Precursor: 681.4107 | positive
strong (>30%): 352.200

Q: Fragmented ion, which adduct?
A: [2M+Na]+
Q: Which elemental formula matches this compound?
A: C19H27N3O2
Q: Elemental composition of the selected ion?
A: C38H54N6NaO4+
Q: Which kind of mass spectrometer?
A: Bruker timsTOF Pro 2
Q: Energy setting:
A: 40 eV
Q: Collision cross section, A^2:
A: 255.4
